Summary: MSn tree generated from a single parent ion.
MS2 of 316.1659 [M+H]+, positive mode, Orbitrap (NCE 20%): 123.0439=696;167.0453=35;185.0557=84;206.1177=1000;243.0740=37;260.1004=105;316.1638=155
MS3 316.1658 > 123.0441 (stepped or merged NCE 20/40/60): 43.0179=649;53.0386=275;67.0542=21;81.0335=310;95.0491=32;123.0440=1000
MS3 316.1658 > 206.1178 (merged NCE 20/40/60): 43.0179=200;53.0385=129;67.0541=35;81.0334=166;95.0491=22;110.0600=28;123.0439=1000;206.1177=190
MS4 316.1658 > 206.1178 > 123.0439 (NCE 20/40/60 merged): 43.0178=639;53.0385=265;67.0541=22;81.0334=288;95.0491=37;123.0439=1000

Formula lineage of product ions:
C17H22N3O3+ -(C10H15N3O)-> C7H7O2+
C17H22N3O3+ -(C5H6N2O)-> C12H16NO2+ -(C5H9N)-> C7H7O2+
What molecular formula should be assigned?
C17H21N3O3
Output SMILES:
C1CC(Oc2ccc(C)nn2)CN(C(=O)c2cc(C)oc2C)C1
